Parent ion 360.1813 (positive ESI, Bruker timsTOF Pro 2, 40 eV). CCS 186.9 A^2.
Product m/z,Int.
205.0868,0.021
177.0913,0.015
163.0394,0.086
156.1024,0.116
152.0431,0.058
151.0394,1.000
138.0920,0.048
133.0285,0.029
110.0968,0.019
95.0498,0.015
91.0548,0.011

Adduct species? [M+H]+
Formula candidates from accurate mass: C20H25NO5 (+2.1 ppm), C14H27F2NO7 (-4.3 ppm), C11H30N5O4PS (-4.4 ppm), C12H30ClN5O3S (-4.9 ppm); 53 CHNOPSFCl formulas within 10 ppm
Candidate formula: C20H25NO5
What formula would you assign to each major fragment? 163.0394 C9H7O3+, 156.1024 C8H14NO2+, 151.0394 C8H7O3+, 138.0920 C8H12NO+
Top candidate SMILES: COc1ccc(C(=O)N2CC(C(=O)O)C(C3CC3)C2)c(OCC2CC2)c1
Name: (3R,4R)-4-cyclopropyl-1-[2-(cyclopropylmethoxy)-4-methoxybenzoyl]pyrrolidine-3-carboxylic acid
